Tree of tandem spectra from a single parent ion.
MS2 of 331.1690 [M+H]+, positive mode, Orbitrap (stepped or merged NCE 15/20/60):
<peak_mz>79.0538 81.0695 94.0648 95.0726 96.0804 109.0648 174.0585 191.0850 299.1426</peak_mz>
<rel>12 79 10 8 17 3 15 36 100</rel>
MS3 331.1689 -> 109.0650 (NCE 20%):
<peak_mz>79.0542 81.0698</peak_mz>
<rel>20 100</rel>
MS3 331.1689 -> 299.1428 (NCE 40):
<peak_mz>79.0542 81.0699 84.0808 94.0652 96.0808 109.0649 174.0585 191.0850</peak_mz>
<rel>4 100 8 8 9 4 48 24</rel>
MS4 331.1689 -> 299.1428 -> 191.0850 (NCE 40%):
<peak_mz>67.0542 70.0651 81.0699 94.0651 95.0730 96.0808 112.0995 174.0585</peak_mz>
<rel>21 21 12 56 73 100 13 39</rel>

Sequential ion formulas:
C15H27N2O4S+ -(C8H18N2O3S)-> C7H9O+
C15H27N2O4S+ -(CH4O)-> C14H23N2O3S+ -(C7H8O)-> C7H15N2O2S+
Formula:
C15H26N2O4S
Inferred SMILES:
COC1(CNC(=O)C2CC=CCC2)CCN(S(C)(=O)=O)CC1
